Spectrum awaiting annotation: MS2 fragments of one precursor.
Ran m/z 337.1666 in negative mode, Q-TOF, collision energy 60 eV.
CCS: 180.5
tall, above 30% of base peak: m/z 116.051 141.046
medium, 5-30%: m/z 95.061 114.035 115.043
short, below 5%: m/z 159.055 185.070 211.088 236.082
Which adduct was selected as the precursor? [M-H]-
Empirical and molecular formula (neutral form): C19H22N4O2
Identify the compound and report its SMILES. CCn1cc(C2OCCCC2NC(=O)c2cccc3cc[nH]c23)cn1
Which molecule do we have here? N-[(2R,3S)-2-(1-ethyl-1H-pyrazol-4-yl)oxan-3-yl]-1H-indole-7-carboxamide
